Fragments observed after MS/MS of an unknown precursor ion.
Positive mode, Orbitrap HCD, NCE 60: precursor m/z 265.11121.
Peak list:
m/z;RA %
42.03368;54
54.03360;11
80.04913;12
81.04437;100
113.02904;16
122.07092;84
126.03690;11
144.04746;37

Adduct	[M]+
Formula	C12H17N4OS+
Smiles	C(O)Cc1sc[n+](Cc2cnc(C)nc2N)c1C
Name	thiamine
